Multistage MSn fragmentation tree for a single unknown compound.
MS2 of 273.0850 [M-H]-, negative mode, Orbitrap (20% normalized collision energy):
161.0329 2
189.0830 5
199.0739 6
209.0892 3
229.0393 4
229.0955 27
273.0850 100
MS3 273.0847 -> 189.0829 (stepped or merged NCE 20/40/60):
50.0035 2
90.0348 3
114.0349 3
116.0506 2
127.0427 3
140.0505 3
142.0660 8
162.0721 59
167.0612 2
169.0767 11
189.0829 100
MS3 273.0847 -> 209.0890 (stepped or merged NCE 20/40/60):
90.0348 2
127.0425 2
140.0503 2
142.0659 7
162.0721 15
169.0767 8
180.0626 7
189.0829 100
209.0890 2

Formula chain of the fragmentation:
C12H12F3N2O2- -(CH2F2O2)-> C11H10FN2-
C12H12F3N2O2- -(CHFO2)-> C11H11F2N2-
Molecular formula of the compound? C12H13F3N2O2
SMILES: O=C(O)C1CCN(c2ccc(C(F)(F)F)cn2)CC1
